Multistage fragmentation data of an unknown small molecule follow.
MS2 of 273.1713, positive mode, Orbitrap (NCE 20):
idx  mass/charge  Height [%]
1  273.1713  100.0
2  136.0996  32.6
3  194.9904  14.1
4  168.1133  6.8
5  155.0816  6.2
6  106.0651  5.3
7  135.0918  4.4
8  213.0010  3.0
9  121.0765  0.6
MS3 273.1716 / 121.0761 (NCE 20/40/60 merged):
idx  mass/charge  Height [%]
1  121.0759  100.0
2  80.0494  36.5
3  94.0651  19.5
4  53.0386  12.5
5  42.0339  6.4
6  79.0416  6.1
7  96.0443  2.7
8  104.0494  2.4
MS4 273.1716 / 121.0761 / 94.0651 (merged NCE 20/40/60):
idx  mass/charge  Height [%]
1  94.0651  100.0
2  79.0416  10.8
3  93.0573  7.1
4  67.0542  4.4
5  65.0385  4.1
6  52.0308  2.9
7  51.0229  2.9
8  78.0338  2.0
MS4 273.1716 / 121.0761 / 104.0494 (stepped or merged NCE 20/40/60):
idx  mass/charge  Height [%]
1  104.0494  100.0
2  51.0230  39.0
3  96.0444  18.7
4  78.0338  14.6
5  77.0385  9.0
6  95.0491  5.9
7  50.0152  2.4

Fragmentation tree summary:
C15H21N4O+, minus C8H12N2O gives C7H9N2+, minus CHN gives C6H8N+
C15H21N4O+, minus C8H12N2O gives C7H9N2+, minus H3N gives C7H6N+
- Which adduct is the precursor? [M+H]+
- Composition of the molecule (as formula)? C15H20N4O
- In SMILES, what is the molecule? CC(c1ccncc1)N(C)C(=O)c1ccn(C(C)C)n1
- Name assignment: N-methyl-1-(propan-2-yl)-N-[1-(pyridin-4-yl)ethyl]-1H-pyrazole-3-carboxamide
